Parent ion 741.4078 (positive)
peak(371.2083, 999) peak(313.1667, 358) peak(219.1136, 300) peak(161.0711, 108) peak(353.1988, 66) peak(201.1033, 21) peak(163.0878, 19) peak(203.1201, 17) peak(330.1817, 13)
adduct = [2M+H]+
formula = C20H26N4O3
fragments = 371.2083 C20H27N4O3+; 353.1988 C20H25N4O2+; 313.1667 C17H21N4O2+; 219.1136 C12H15N2O2+; 161.0711 C9H9N2O+
smiles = Cc1cc(C2CCCN2C(=O)c2ccc(N3CC(C)OC(C)C3)nc2)on1
instrument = Bruker timsTOF Pro 2
collision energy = 60 eV
ccs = 271.3
